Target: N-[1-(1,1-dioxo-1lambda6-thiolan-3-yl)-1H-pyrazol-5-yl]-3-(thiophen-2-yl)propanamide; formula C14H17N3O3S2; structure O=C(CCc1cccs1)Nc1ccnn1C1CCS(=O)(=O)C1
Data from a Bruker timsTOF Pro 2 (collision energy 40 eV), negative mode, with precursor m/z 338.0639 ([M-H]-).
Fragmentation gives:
strong (>30%): 82.040 220.054
medium (5-30%): 109.013 111.028 137.007
weak (<5%): 109.008 124.004
